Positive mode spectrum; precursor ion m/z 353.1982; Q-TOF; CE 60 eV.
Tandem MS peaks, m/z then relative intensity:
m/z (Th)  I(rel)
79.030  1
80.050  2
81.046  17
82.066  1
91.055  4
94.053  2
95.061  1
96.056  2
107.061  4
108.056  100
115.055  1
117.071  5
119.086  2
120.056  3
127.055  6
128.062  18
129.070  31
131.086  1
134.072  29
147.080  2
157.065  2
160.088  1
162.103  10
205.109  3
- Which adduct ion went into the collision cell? [M+H]+
- Parent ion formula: C20H25N4O2+
- Which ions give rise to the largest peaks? 134.072 C7H8N3+, 129.070 C10H9+, 128.062 C10H8+, 108.056 C5H6N3+, 81.046 C4H5N2+
- Assigned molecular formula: C20H24N4O2
- Double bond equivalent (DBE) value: 11
- Groups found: amide, alcohol, benzene ring, piperidine
- Tentative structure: O=C(NC1CCN(c2cccnn2)CC1)C1(O)CCc2ccccc2C1
